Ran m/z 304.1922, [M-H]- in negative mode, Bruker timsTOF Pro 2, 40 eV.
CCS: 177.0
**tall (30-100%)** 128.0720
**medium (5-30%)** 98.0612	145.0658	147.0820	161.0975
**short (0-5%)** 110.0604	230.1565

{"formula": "C18H27NO3", "smiles": "CC(O)C(C)(CNC(=O)C1CCOCC1)Cc1ccccc1"}
